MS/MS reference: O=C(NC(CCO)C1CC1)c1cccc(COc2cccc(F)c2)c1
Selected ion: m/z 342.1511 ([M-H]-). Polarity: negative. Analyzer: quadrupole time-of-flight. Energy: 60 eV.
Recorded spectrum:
91.019:8[C6H3O-] 111.025:100[C6H4FO-] 133.052:6[C8H7NO-] 201.072:2[C13H10FO-]
CCS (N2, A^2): 190.4
